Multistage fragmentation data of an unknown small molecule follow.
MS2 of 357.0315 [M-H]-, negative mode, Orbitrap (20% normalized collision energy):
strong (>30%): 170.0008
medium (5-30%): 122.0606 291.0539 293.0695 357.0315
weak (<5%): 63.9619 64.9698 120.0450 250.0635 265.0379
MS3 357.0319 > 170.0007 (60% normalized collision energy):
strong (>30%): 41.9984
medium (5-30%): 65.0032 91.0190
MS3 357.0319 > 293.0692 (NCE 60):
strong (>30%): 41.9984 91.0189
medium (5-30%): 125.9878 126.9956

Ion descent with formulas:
C14H14ClN2O5S- -(C7H9NO3S)-> C7H5ClNO2-
C14H14ClN2O5S- -(O2S)-> C14H14ClN2O3-
Top-ranked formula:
C14H15ClN2O5S
Any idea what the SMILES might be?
NC(=O)C1CCS(=O)(=O)C12CN(C(=O)c1ccc(Cl)c(O)c1)C2
